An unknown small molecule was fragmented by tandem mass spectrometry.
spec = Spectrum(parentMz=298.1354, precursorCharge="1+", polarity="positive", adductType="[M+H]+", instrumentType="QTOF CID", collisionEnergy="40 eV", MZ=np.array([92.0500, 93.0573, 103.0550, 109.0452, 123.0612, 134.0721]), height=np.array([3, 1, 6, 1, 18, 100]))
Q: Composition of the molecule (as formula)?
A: C17H16FN3O
Q: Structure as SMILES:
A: c1(NC(=O)CC(C)c2ccc(F)cc2)nc2ccccc2[nH]1
